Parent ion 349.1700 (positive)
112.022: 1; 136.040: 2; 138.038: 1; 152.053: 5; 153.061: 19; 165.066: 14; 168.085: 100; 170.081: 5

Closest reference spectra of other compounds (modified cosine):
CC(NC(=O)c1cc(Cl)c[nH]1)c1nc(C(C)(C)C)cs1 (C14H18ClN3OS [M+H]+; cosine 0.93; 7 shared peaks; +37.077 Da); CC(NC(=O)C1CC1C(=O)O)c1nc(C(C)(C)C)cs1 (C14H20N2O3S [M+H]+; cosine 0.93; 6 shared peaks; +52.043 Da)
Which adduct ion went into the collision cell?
[M+H]+
Provide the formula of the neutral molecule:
C17H24N4O2S
Looking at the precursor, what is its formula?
C17H25N4O2S+
Determine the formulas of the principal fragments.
168.085 C9H14NS+; 165.066 C8H9N2O2+; 153.061 C8H11NS+
Contained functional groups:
amide, thiazole
Structure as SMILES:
Cc1nn(C)c(=O)c(C(=O)NC(C)c2nc(C(C)(C)C)cs2)c1C
Any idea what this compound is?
N-[1-(4-tert-butyl-1,3-thiazol-2-yl)ethyl]-2,5,6-trimethyl-3-oxo-2,3-dihydropyridazine-4-carboxamide
Instrument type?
Bruker timsTOF Pro 2
CE:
40 eV
Collision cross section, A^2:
181.3
